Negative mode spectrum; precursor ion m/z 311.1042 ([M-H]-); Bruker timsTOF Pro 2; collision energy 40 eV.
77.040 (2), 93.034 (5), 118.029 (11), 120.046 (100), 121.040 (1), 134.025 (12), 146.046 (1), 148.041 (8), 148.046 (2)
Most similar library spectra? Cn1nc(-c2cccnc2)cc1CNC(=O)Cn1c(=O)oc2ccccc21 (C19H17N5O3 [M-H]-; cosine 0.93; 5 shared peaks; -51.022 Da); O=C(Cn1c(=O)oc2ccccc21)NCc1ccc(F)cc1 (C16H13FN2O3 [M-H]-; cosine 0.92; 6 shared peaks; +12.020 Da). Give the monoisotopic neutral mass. 312.1110. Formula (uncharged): C17H16N2O4. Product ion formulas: 148.041 C8H6NO2-, 134.025 C7H4NO2-, 120.046 C7H6NO-, 118.029 C7H4NO-, 93.034 C6H5O-. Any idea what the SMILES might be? COc1cccc(CNC(=O)Cn2c(=O)oc3ccccc32)c1.
